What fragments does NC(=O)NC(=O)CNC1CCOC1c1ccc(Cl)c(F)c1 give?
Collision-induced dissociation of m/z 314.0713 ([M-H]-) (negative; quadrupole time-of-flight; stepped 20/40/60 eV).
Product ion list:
Peak m/z	73.040	108.983	111.056	116.045	128.991	154.062	158.073	159.000	224.031	254.038	271.066	314.071
Rel. Int.	6	21	27	11	100	4	3	21	20	42	87	99
Ion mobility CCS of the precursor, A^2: 179.2
